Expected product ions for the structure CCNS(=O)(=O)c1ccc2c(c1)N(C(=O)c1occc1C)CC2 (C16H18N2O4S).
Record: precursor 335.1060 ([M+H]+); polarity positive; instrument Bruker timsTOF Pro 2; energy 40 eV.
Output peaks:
m/z (Th)	intensity	annotation
109.029	0.60	C6H5O2+
170.097	0.03	C12H12N+
198.092	0.03	C13H12NO+
211.063	1.00	C13H9NO2+
226.087	0.05	C14H12NO2+
CCS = 175.4
